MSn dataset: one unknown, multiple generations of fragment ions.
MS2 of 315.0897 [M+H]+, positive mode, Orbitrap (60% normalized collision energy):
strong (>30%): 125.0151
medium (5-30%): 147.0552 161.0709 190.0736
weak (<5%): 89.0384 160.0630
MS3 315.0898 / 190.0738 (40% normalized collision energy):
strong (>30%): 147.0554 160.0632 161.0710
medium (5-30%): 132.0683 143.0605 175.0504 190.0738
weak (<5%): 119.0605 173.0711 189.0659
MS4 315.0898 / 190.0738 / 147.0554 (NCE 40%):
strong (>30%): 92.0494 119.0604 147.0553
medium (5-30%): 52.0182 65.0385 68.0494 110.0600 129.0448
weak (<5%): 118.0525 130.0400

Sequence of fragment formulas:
C17H16ClN2O2+, minus C7H6Cl gives C10H10N2O2+, minus C2H3O gives C8H7N2O+
1. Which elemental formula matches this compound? C17H15ClN2O2
2. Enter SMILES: COc1cc(N)c2nc(OCc3cccc(Cl)c3)ccc2c1
